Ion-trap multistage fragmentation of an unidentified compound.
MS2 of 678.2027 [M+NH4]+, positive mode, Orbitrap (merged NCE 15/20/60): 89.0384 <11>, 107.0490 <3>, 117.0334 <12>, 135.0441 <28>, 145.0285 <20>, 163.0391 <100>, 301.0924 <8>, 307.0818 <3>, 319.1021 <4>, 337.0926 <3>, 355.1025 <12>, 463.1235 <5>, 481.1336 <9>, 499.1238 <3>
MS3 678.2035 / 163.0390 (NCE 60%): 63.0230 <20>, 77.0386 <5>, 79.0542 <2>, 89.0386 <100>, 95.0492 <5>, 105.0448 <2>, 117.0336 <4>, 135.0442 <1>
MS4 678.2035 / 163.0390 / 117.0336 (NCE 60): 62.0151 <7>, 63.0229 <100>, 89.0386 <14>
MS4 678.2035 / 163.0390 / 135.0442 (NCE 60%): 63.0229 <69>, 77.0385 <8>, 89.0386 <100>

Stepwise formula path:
C31H36NO16+, minus C22H29NO13 gives C9H7O3+, minus CH2O2 gives C8H5O+
C31H36NO16+, minus C22H29NO13 gives C9H7O3+, minus CO gives C8H7O2+
Composition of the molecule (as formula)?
C31H32O16
Record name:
4-O-(4-Carboxy-3-hydroxy-3-methylbutanoyl)-3,5-di-O-caffeoylquinic acid
Structure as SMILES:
CC(O)(CC(=O)O)CC(=O)OC1C(OC(=O)C=Cc2ccc(O)c(O)c2)CC(O)(C(=O)O)CC1OC(=O)C=Cc1ccc(O)c(O)c1
